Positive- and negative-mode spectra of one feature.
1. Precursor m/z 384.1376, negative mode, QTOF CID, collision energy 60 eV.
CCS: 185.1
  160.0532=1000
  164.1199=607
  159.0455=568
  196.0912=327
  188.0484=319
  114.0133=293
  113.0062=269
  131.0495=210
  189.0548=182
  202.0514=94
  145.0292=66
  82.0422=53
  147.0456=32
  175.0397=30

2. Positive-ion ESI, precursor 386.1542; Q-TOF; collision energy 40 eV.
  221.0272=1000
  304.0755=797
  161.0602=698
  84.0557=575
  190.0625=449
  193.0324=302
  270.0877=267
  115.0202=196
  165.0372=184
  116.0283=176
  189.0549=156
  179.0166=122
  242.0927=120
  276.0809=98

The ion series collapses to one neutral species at 385.1449 from 384.1376 as [M-H]-; 385.1469 from 386.1542 as [M+H]+.
- What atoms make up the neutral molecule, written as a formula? C20H23N3O3S
- Major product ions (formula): from the [M+H]+ precursor, 304.0755 C14H14N3O3S+; 221.0272 C11H9O3S+; 193.0324 C10H9O2S+; 161.0602 C10H9O2+; 84.0557 C3H6N3+
- Write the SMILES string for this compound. Cc1c(O)ccc2c(CSc3nnc(C)n3C3CCCCC3)cc(=O)oc12
